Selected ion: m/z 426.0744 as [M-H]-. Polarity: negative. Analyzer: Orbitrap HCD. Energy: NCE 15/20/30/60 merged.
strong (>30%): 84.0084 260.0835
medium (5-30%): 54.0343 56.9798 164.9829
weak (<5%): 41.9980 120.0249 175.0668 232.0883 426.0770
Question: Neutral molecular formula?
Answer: C21H18FN3O2S2
Question: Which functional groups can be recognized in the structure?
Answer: amide, alcohol, benzene ring, thiophene, pyrazole, aryl fluoride
Question: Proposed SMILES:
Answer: s1c(-c2cccs2)ccc1C(O)CNC(=O)c1cc(-c2ccc(F)cc2)nn1C
